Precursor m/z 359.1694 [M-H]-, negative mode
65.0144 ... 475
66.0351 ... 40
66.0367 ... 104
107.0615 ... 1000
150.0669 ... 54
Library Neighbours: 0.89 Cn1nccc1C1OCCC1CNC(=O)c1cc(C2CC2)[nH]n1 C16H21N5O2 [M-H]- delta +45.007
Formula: C19H22F2N4O
Fragments: 150.0669 C7H8N3O-; 107.0615 C6H7N2-; 65.0144 C3HN2-
Groups: amide, tertiary amine, benzene ring, piperidine, pyrazole, aryl fluoride
Smiles: O=C(NC1CCN(Cc2ccc(F)c(F)c2)CC1)c1cc(C2CC2)[nH]n1
Instrument: Bruker timsTOF Pro 2
Collision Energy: 60 eV
Ccs: 200.5
